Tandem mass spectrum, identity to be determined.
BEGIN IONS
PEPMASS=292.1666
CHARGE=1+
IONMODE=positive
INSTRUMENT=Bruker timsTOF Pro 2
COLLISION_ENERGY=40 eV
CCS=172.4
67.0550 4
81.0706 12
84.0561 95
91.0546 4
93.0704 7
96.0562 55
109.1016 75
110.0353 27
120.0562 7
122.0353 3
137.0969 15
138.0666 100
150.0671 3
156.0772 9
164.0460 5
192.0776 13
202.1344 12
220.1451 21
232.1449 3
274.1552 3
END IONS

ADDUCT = [M+H]+
FORMULA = C15H21N3O3
SMILES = CC1CC2CC2CC1C(=O)Nc1ccn(CCC(=O)O)n1
